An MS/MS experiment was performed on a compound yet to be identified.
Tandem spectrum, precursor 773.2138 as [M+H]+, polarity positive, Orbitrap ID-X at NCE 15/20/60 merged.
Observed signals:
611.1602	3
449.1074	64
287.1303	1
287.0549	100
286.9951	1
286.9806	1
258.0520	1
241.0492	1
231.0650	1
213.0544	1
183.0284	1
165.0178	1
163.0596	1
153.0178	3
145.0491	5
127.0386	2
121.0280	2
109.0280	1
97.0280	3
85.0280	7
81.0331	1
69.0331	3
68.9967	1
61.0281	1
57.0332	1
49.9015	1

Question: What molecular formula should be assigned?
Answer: C33H40O21
Question: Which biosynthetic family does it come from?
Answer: Shikimates and Phenylpropanoids / Flavonoids / Flavonols
Question: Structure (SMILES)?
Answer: O=c1c(OC2OC(CO)C(O)C(O)C2OC2OC(CO)C(O)C(O)C2O)c(-c2ccc(O)cc2)oc2cc(OC3OC(CO)C(O)C(O)C3O)cc(O)c12
Question: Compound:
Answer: Kaempferol 3-sophoroside-7-glucoside
